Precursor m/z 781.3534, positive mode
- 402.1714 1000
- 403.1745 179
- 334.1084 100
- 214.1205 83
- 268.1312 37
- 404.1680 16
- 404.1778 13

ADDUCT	[2M+Na]+
NEUTRAL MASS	379.1817
FORMULA	C20H29NO4S
NAME	3-(cyclopentanesulfonyl)-N-{[2-(cyclopentyloxy)phenyl]methyl}propanamide
SMILES	O=C(CCS(=O)(=O)C1CCCC1)NCc1ccccc1OC1CCCC1
INSTRUMENT	Bruker timsTOF Pro 2
COLLISION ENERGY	60 eV
CCS	275.3
